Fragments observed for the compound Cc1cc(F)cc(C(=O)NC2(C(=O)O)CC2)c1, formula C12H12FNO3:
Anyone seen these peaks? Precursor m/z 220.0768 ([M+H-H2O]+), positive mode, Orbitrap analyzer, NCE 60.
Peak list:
137.039: 52 (C8H6FO+)
134.052: 6
127.055: 31
109.044: 100 (C7H6F+)
107.029: 12 (C7H4F+)
83.029: 11
